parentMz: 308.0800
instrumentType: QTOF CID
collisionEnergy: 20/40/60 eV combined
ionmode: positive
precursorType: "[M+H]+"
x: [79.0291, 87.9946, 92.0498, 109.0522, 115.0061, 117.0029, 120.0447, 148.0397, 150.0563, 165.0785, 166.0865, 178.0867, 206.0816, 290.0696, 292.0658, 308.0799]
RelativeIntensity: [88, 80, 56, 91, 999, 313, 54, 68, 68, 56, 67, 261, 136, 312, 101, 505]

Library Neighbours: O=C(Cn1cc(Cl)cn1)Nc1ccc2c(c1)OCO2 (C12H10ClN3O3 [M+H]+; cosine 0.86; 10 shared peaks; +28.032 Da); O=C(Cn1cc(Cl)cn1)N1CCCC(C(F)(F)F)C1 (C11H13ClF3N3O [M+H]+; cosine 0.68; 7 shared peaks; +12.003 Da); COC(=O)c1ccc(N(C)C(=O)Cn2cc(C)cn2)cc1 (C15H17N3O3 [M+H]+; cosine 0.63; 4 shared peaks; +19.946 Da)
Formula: C14H14ClN3O3
Precursor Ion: C14H15ClN3O3+
Neutral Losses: H2O (water) to 290.0696
Smiles: O=C(Cn1cc(Cl)cn1)Nc1ccc2c(c1)OCCCO2
